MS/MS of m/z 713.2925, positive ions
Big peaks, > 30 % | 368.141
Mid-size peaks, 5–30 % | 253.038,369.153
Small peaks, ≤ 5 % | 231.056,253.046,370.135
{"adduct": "[2M+Na]+", "neutral_mass": "345.1511", "formula": "C18H23N3O2S", "name": "(3S,4S)-3-(hydroxymethyl)-4-methyl-N-[2-(2-phenyl-1,3-thiazol-4-yl)ethyl]pyrrolidine-1-carboxamide", "smiles": "CC1CN(C(=O)NCCc2csc(-c3ccccc3)n2)CC1CO", "instrument": "Bruker timsTOF Pro 2", "collision_energy": "60 eV", "ccs": "259.1"}
